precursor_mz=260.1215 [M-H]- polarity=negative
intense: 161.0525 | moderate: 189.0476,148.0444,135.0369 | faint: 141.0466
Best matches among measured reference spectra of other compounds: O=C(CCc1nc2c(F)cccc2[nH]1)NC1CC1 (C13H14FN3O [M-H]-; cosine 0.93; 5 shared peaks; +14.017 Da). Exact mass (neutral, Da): 261.1277. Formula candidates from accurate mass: C11H17F2N3O2 (-0.4 ppm), C12H21FNO2P (-2.4 ppm), C14H16FN3O (+4.0 ppm), C8H18F3N3O3 (-4.8 ppm), C11H20FN3OS (-8.9 ppm); 12 CHNOPSFCl formulas within 10 ppm. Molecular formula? C14H16FN3O. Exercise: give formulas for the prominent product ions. 189.0476 C10H6FN2O-, 161.0525 C9H6FN2-, 148.0444 C8H5FN2-, 135.0369 C7H4FN2-. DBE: 8. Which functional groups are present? amide; benzene ring; pyrrolidine; imidazole; aryl fluoride. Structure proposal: O=C(CCc1nc2c(F)cccc2[nH]1)N1CCCC1. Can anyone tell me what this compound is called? 3-(4-fluoro-1H-1,3-benzodiazol-2-yl)-1-(pyrrolidin-1-yl)propan-1-one. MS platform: Bruker timsTOF Pro 2. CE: 40 eV. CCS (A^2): 157.2.
